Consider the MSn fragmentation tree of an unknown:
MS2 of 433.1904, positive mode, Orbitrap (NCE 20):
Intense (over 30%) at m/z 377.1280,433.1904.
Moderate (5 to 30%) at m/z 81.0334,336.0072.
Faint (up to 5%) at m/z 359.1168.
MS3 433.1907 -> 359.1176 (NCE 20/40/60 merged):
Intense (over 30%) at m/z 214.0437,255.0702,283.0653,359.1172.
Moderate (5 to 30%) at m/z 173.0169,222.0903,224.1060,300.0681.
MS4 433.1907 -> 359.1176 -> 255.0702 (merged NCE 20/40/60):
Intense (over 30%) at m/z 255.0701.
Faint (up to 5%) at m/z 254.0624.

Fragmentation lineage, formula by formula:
C21H29N4O4S+ -(C4H10O)-> C17H19N4O3S+ -(C4H8O3)-> C13H11N4S+
adduct: [M+H]+
formula: C21H28N4O4S
smiles: COCCOc1cc2nccc(Nc3n[nH]c(C)c3C)c2cc1S(=O)(=O)C(C)(C)C
name: RIP2 kinase inhibitor 2
